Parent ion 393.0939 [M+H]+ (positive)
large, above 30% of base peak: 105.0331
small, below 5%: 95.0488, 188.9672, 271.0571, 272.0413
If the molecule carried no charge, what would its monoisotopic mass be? 392.0864. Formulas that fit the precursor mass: C18H20N2O4S2 (+0.4 ppm), C18H17F5O2S (-0.8 ppm), C26H16O2S (-1.2 ppm), C23H18Cl2N2 (+4.9 ppm); 100 CHNOPSFCl formulas within 5 ppm. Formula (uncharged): C18H20N2O4S2. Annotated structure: CS(=O)(=O)c1csc(C(=O)N2CCC(NC(=O)c3ccccc3)CC2)c1. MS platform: Orbitrap ID-X. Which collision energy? NCE 30%.
